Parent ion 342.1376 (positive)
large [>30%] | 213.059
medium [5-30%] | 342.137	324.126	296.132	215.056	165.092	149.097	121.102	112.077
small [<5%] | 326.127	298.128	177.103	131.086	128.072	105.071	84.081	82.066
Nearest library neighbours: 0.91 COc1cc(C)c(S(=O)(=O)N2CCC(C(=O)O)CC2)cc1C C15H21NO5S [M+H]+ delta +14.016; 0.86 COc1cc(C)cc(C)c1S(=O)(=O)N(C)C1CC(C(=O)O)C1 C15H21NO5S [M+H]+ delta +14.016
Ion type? [M+H]+
Which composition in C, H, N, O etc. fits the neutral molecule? C16H23NO5S
Top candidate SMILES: CCOc1ccc(S(=O)(=O)N2CCC(C(=O)O)CC2)c(C)c1C
Annotated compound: 1-(4-ethoxy-2,3-dimethylbenzenesulfonyl)piperidine-4-carboxylic acid
Instrument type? Bruker timsTOF Pro 2
Collision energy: 20 eV
Collision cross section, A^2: 176.6
